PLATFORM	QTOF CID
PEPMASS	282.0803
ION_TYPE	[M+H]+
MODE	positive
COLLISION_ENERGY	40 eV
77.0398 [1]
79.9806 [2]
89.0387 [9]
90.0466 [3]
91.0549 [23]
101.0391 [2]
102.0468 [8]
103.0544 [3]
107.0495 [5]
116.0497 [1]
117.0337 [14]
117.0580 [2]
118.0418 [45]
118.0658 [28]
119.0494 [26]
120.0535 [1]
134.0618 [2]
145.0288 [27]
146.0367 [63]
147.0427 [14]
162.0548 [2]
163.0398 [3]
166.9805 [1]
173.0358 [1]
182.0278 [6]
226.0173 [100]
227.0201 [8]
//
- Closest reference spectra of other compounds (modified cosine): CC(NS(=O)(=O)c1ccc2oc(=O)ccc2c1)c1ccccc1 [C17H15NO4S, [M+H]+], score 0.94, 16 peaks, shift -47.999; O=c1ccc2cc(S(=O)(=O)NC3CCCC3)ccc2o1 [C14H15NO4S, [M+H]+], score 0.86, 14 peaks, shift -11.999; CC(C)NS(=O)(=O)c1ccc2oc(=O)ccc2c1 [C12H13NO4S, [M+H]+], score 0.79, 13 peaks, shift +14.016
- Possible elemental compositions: C14H11N5S (-1.8 ppm), C13H15NO4S (+3.0 ppm), C11H12FN5OS (-5.8 ppm), C8H15F4NO3S (+7.6 ppm), C10H19NO4S2 (-9.0 ppm); 30 CHNOPSFCl formulas within 10 ppm
- Neutral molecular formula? C13H15NO4S
- Ion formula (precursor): C13H16NO4S+
- What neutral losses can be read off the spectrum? C4H8 (butene) to 226.0173
- Ring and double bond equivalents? 7
- Give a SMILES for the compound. CC(C)(C)NS(=O)(=O)c1ccc2oc(=O)ccc2c1
- What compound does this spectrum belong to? N-tert-butyl-2-oxo-2H-chromene-6-sulfonamide
